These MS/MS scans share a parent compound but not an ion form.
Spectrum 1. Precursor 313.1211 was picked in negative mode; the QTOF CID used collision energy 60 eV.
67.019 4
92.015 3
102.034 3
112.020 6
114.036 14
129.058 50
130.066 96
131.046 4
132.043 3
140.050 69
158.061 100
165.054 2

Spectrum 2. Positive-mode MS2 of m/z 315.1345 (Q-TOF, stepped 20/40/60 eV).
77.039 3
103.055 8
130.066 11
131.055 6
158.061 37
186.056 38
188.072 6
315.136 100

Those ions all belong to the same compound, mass 314.1284 from 313.1211 as [M-H]-; 314.1272 from 315.1345 as [M+H]+.
formula: C17H18N2O4
fragments: from the [M+H]+ precursor, 188.072 C11H10NO2+, 186.056 C11H8NO2+, 158.061 C10H8NO+, 130.066 C9H8N+
smiles: Cc1nc(-c2ccco2)ccc1C(=O)N1CCCC(C(=O)O)C1
